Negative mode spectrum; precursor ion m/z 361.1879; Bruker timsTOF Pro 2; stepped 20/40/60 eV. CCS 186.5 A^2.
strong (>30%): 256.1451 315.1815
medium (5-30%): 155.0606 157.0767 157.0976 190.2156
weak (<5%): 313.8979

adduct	[M+HCOO]-
formula	C17H24N4O2
neutral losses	CH2O2 (formic acid from the adduct) to 315.1815
smiles	O=C(N)CC1(O)CCCN(CCc2nc3ccccc3n2C)C1
name	2-{3-hydroxy-1-[2-(1-methyl-1H-1,3-benzodiazol-2-yl)ethyl]piperidin-3-yl}acetamide
